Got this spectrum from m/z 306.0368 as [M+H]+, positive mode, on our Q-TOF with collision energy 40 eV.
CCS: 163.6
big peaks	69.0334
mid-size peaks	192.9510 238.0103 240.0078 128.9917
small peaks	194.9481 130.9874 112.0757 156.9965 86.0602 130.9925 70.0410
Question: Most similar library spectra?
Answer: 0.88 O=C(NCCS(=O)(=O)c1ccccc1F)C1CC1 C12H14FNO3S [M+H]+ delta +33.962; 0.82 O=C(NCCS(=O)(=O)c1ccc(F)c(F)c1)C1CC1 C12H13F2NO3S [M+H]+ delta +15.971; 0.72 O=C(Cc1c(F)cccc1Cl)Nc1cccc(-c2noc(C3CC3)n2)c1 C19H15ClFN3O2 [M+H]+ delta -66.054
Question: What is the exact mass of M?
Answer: 305.0289
Question: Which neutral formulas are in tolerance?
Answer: C12H13ClFNO3S (+2.1 ppm), C10H10ClF2N5S (-6.0 ppm), C7H13F2N3O4S2 (-6.7 ppm), C10H13Cl2N5S (+8.7 ppm), C12H10ClF2NO4 (+9.4 ppm); 68 CHNOPSFCl formulas within 10 ppm
Question: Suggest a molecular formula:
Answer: C12H13ClFNO3S
Question: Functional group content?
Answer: amide, sulfone, benzene ring, aryl fluoride, aryl chloride
Question: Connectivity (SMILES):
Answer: O=C(NCCS(=O)(=O)c1ccc(Cl)c(F)c1)C1CC1
